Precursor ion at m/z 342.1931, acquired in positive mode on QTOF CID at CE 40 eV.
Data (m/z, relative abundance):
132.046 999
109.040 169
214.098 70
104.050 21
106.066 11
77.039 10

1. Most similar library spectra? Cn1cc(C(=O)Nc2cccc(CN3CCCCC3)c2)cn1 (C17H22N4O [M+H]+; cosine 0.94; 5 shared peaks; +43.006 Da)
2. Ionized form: [M+H]+
3. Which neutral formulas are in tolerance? C15H32FNO2S2 (-0.1 ppm), C15H24FN5O3 (-1.4 ppm), C18H23N5O2 (+1.9 ppm), C16H33Cl2NO2 (-8.8 ppm), C11H28N5O5P (+8.8 ppm); 33 CHNOPSFCl formulas within 10 ppm
4. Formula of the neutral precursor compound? C18H23N5O2
5. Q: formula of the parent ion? C18H24N5O2+
6. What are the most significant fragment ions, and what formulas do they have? 214.098 C12H12N3O+, 132.046 C8H6NO+, 109.040 C5H5N2O+
7. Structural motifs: amide; tertiary amine; benzene ring; piperazine; pyrazole
8. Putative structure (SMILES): c1cc(CN2CCN(C(C)=O)CC2)cc(NC(=O)c2cnn(C)c2)c1
9. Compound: N-{3-[(4-acetylpiperazin-1-yl)methyl]phenyl}-1-methyl-1H-pyrazole-4-carboxamide
